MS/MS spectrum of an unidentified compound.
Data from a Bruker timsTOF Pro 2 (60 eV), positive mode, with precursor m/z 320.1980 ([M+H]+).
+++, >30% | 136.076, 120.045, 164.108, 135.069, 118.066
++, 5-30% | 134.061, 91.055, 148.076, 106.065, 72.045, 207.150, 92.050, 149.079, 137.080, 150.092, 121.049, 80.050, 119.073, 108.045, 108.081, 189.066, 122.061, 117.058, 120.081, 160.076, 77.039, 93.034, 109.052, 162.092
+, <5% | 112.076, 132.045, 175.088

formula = C17H25N3O3
smiles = C1CN(c2ccccc2OCC)CCN1C(=O)CCNC(C)=O
